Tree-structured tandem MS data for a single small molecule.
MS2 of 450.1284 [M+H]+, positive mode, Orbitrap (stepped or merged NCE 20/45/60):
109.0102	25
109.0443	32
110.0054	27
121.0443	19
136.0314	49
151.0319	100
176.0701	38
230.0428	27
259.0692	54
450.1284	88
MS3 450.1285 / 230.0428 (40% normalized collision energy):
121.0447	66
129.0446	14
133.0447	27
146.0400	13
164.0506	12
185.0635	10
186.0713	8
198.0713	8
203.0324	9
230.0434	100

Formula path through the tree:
C24H21FN3O3S+, minus C11H12N2O3 gives C13H9FNS+
Elemental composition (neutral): C24H20FN3O3S. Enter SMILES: O=C(COc1cccc2c1CCNC2=O)N1N=C(c2cccs2)CC1c1ccc(F)cc1.
